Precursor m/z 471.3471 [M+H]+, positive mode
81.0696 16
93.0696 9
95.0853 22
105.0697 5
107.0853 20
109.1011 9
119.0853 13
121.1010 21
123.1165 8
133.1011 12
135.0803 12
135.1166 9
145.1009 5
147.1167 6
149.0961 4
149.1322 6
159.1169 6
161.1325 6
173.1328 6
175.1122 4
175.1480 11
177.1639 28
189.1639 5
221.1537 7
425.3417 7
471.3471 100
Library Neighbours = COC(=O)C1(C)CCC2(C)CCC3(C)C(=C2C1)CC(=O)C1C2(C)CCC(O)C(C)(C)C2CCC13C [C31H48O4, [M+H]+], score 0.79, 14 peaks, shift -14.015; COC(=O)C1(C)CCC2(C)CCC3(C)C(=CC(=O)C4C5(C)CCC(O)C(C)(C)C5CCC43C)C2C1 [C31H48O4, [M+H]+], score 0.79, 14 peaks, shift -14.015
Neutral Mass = 470.3396
Formula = C30H46O4
Class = Lipids and lipid-like molecules > Prenol lipids > Triterpenoids
Np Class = Terpenoids > Triterpenoids
Name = 18alpha-Glycyrrhetic acid
Smiles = C1CC2(C)CCC3(C)C(=CC(=O)C4C5(C)CCC(O)C(C)(C)C5CCC43C)C2CC1(C)C(=O)O
Reported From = Glycyrrhiza uralensis, Glycyrrhiza glabra, Glycyrrhiza inflata
Instrument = Orbitrap ID-X
Collision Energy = merged NCE 20/45/60
